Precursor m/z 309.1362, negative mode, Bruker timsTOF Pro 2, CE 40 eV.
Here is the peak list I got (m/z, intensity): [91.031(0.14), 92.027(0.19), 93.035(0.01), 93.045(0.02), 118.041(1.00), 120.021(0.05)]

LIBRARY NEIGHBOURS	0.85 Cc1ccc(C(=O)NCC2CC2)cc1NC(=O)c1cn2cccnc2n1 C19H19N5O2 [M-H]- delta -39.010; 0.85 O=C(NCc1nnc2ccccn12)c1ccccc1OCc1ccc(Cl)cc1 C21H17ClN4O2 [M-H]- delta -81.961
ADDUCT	[M-H]-
NEUTRAL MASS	310.1430
FORMULA	C17H18N4O2
PRECURSOR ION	C17H17N4O2-
FRAGMENTS	118.041 C6H4N3-
SMILES	CCCOc1ccc(C(=O)NCc2nnc3ccccn23)cc1
